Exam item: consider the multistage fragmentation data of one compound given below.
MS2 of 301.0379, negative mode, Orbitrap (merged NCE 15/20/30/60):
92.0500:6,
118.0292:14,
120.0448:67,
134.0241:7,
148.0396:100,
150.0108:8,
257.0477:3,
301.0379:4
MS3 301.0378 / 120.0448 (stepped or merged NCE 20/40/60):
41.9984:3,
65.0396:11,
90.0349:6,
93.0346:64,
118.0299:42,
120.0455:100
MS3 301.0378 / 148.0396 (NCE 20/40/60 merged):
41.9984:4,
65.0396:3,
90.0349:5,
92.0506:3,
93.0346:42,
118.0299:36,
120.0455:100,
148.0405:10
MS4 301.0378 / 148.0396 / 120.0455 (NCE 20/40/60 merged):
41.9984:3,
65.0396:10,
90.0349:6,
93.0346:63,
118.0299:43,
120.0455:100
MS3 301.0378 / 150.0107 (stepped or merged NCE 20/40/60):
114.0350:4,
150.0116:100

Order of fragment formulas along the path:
C15H10ClN2O3-, minus C8H4ClNO2 gives C7H6NO-
C15H10ClN2O3-, minus C7H4ClNO gives C8H6NO2-, minus CO gives C7H6NO-
C15H10ClN2O3-, minus C7H5NO3 gives C8H5ClN-
Adduct	[M-H]-
Formula	C15H11ClN2O3
Class	Benzoxazoles
Smiles	O=C(Cn1c(=O)oc2ccccc21)Nc1ccc(Cl)cc1
Name	N-(4-Chloro-phenyl)-2-(2-oxo-benzooxazol-3-yl)-acetamide
